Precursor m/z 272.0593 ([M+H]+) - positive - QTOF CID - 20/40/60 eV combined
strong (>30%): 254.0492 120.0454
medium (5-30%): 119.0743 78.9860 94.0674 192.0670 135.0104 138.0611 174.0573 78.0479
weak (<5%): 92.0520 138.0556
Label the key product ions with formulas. 254.0492 C11H12NO4S+; 192.0670 C10H10NO3+; 138.0556 C7H8NO2+; 135.0104 C4H7O3S+; 120.0454 C7H6NO+; 119.0743 C8H9N+; 78.9860 CH3O2S+; 78.0479 C6H6+. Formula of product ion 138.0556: C7H8NO2+. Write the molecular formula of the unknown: C11H13NO5S. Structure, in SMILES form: CC(C(=O)Nc1cccc(C(=O)O)c1)S(C)(=O)=O.
